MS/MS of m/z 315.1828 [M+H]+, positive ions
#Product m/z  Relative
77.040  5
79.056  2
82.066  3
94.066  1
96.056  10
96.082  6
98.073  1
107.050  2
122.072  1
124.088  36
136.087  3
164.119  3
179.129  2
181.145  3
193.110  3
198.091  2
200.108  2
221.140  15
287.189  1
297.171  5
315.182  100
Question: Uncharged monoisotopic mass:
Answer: 314.1743
Question: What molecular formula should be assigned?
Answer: C17H22N4O2
Question: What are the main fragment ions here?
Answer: 221.140 C11H17N4O+; 124.088 C6H10N3+; 96.082 C6H10N+; 96.056 C4H6N3+; 77.040 C6H5+
Question: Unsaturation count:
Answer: 9
Question: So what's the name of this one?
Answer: 1-[4-(4-ethyl-4H-1,2,4-triazol-3-yl)piperidin-1-yl]-2-phenoxyethan-1-one
Question: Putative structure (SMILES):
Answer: C1CN(C(=O)COc2ccccc2)CCC1c1nncn1CC
Question: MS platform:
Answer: Bruker timsTOF Pro 2
Question: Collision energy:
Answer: stepped 20/40/60 eV
Question: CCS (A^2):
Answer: 170.8
